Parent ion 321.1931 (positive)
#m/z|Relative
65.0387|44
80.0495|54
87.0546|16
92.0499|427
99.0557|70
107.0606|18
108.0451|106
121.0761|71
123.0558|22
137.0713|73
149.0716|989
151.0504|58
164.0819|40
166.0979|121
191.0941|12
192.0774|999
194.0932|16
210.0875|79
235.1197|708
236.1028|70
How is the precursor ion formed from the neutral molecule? [M+H]+
Candidate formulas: C9H24N10OS (+0.9 ppm), C14H29N2O4P (-2.1 ppm), C16H24N4O3 (+3.1 ppm), C14H26F2N4S (+3.7 ppm), C16H24F4N2 (-5.4 ppm); 19 CHNOPSFCl formulas within 10 ppm
What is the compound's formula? C16H24N4O3
What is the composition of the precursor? C16H25N4O3+
Tentative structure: Cn1cnc2c(c1=O)CCN(C(=O)NCCOC1CCCC1)C2
Instrument: Bruker timsTOF Pro 2
CE: 40 eV
Collision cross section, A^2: 181.9
